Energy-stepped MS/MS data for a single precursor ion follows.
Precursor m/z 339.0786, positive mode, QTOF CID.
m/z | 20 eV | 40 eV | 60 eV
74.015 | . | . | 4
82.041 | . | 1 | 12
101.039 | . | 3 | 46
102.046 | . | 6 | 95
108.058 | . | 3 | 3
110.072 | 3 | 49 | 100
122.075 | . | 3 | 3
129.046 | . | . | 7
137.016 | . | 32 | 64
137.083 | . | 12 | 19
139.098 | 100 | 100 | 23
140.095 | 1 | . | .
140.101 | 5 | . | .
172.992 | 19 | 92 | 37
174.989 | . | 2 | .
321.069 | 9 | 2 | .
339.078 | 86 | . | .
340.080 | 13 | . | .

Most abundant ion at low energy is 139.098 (C6H11N4+); at high energy it is 110.072 (C5H8N3+).
{"adduct": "[M+H]+", "fragments": "172.992 C8H7Cl2+; 139.098 C6H11N4+; 137.083 C6H9N4+; 137.016 C8H6Cl+; 110.072 C5H8N3+; 102.046 C8H6+; 101.039 C8H5+; 82.041 C3H4N3+", "formula": "C15H16Cl2N4O", "smiles": "CC(C(=O)N1CCC(c2nnc[nH]2)C1)c1ccc(Cl)c(Cl)c1", "name": "2-(3,4-dichlorophenyl)-1-[3-(4H-1,2,4-triazol-3-yl)pyrrolidin-1-yl]propan-1-one"}
